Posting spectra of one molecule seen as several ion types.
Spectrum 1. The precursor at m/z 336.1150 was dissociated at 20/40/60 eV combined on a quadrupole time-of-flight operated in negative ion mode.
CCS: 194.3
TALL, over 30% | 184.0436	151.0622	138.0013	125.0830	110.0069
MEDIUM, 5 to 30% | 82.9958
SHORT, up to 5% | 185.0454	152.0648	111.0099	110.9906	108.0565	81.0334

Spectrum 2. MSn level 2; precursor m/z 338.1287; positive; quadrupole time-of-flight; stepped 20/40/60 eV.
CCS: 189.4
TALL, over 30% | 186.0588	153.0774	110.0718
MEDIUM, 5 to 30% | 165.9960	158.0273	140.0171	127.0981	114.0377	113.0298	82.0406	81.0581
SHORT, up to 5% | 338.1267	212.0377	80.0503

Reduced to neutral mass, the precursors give 337.1223 from 336.1150 as [M-H]-; 337.1214 from 338.1287 as [M+H]+.
- Give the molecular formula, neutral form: C14H19N5O3S
- Assign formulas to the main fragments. from the [M+H]+ precursor, 186.0588 C8H12NO2S+; 153.0774 C6H9N4O+; 140.0171 C6H6NOS+; 110.0718 C5H8N3+; 82.0406 C3H4N3+
- Structure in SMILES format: N(C(=O)NCCCc1nc[nH]n1)c1cc(C)c(C(=O)OCC)s1
